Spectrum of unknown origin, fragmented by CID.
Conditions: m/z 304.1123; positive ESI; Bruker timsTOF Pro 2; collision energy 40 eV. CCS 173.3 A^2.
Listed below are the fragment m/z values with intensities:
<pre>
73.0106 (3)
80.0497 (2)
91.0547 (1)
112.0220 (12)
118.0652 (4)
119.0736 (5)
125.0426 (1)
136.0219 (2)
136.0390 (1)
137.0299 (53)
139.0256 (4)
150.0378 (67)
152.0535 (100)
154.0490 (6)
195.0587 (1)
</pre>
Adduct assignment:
[M+H]+
Formula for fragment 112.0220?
C5H6NS+
MolecularFormula:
C15H17N3O2S
Functional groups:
amide, thiazole
Output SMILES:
Cc1cnc(C(NC(=O)c2cc(C3CC3)on2)C2CC2)s1
Name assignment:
5-cyclopropyl-N-[cyclopropyl(5-methyl-1,3-thiazol-2-yl)methyl]-1,2-oxazole-3-carboxamide
